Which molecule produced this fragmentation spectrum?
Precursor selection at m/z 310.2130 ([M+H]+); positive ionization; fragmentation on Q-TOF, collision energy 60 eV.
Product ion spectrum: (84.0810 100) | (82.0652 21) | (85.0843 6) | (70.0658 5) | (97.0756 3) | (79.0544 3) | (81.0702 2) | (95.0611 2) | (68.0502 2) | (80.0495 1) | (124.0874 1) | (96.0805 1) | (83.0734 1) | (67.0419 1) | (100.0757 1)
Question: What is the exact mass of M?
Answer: 309.2052
Question: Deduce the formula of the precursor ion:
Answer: C16H28N3O3+
Question: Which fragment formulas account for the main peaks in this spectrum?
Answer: 84.0810 C5H10N+; 82.0652 C5H8N+; 70.0658 C4H8N+
Question: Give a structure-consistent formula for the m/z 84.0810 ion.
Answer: C5H10N+
Question: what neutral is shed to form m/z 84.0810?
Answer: C11H18N2O3
Question: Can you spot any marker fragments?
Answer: 70.0658 = pyrrolinium (proline/pyrrolidine immonium)
Question: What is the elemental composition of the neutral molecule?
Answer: C16H27N3O3
Question: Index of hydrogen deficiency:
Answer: 5
Question: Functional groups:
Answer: alcohol; tertiary amine; pyrrolidine
Question: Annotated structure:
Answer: OC1(C)CCOCC1C1CCCN1Cc1nc(CCC)no1
